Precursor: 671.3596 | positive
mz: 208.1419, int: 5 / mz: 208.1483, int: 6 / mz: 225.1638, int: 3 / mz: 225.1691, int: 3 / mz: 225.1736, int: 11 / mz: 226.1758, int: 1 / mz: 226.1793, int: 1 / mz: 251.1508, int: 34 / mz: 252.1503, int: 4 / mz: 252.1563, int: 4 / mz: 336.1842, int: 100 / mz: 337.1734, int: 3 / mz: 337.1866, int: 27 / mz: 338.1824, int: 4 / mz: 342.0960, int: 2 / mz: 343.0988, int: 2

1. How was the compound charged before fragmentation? [2M+H]+
2. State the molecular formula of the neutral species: C16H22FN5O2
3. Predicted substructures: amide, aryl fluoride
4. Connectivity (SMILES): c1c(F)c[nH]c1C(=O)NC1CCCCC1Cc1nn(C)c(=O)n1C
5. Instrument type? Bruker timsTOF Pro 2
6. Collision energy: 40 eV
7. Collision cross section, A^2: 248.3
